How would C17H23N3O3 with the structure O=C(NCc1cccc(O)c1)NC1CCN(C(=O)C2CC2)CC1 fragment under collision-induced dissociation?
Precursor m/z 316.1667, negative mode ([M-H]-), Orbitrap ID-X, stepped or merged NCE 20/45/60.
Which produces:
41.9981:146[CNO-] 84.0451:91[C4H6NO-] 93.0341:93[C6H5O-] 106.0420:174 120.0449:160[C7H6NO-] 122.0607:940[C7H8NO-] 148.0397:115[C8H6NO2-] 316.1667:999[C17H22N3O3-]
